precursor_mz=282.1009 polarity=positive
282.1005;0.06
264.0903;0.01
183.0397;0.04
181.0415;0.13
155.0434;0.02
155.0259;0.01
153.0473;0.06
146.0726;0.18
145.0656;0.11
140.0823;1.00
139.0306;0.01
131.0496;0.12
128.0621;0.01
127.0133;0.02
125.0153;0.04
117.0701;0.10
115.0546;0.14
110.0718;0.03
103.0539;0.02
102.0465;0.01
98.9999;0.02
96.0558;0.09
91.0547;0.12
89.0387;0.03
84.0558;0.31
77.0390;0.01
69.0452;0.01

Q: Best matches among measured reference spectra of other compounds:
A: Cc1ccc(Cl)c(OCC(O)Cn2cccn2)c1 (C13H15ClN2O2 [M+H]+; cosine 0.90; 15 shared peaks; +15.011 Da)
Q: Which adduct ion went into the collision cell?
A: [M+H]+
Q: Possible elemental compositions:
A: C13H16ClN3O2 (+1.8 ppm), C11H15N5O2S (-3.6 ppm), C8H16ClF4N3O (+6.5 ppm), C14H11N5O2 (+8.4 ppm); 23 CHNOPSFCl formulas within 10 ppm
Q: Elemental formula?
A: C13H16ClN3O2
Q: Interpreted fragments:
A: 181.0415 C10H10ClO+, 145.0656 C10H9O+, 140.0823 C6H10N3O+, 131.0496 C9H7O+, 117.0701 C9H9+, 115.0546 C9H7+, 91.0547 C7H7+, 84.0558 C3H6N3+
Q: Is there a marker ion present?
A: 125.0153 = chlorobenzyl
Q: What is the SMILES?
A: Cc1ccc(Cl)c(OCC(O)Cn2cc(C)nn2)c1
Q: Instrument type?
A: Bruker timsTOF Pro 2
Q: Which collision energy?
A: stepped 20/40/60 eV
Q: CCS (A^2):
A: 160.6
